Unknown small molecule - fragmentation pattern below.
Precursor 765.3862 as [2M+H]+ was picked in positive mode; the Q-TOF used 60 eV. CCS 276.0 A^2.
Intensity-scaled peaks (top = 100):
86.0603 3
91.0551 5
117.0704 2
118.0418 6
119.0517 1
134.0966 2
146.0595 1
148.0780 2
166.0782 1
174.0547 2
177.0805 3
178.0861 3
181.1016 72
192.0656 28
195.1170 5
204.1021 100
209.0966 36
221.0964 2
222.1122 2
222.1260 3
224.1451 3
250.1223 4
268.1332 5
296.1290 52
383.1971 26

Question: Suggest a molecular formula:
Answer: C22H26N2O4
Question: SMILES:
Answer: O=C(O)CN(CCc1ccccc1)C(=O)c1ccc(CN2CCOCC2)cc1
Question: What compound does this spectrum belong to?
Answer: 2-(1-{4-[(morpholin-4-yl)methyl]phenyl}-N-(2-phenylethyl)formamido)acetic acid
